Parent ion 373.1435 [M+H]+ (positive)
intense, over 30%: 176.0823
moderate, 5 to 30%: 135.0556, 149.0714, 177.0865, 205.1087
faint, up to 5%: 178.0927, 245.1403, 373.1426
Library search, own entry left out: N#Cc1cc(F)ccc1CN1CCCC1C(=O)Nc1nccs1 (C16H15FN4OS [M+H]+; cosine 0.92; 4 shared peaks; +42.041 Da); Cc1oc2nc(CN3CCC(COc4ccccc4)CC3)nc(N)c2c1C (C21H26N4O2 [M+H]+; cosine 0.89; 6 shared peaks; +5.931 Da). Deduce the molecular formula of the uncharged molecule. C19H21ClN4O2. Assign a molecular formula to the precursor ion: C19H22ClN4O2+. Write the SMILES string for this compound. Cc1oc2nc(CN3CCC(Oc4cccc(Cl)c4)C3)nc(N)c2c1C. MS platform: Bruker timsTOF Pro 2. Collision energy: 40 eV. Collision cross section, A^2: 191.8.
